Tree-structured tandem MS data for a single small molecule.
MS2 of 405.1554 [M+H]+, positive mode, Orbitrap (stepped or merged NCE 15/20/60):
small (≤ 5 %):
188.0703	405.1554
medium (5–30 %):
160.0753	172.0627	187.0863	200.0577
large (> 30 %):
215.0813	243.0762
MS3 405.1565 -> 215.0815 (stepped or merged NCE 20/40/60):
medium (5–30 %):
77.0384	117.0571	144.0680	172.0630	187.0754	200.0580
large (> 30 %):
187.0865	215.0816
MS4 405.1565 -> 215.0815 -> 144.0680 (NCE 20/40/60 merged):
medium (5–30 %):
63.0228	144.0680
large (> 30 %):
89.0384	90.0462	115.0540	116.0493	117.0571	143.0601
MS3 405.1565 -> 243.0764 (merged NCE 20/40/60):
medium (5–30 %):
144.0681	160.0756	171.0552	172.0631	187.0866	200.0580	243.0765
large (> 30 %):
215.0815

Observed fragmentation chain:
C22H21N4O4+ -(C10H10N2O2)-> C12H11N2O2+ -(C3H3O2)-> C9H8N2+
Molecular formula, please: C22H20N4O4. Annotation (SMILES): CCOc1ccc(-c2noc(Cn3nc(-c4cccc(OC)c4)ccc3=O)n2)cc1. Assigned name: 2-{[3-(4-ETHOXYPHENYL)-1,2,4-OXADIAZOL-5-YL]METHYL}-6-(3-METHOXYPHENYL)-2,3-DIHYDROPYRIDAZIN-3-ONE.
